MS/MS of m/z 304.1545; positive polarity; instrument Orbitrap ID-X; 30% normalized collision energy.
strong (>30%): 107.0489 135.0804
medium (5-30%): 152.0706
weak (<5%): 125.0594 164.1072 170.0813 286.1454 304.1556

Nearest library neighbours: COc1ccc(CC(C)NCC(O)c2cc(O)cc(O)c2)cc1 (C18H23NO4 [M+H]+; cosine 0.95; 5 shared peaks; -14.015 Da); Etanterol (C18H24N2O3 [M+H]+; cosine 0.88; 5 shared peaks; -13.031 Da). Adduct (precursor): [M+H]+. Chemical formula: C17H21NO4. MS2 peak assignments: 152.0706 C8H10NO2+, 135.0804 C9H11O+, 107.0489 C7H7O+. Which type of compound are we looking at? Phenethylamines. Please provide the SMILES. CC(Cc1ccc(O)cc1)NCC(O)c1cc(O)cc(O)c1. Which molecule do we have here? fenoterol.
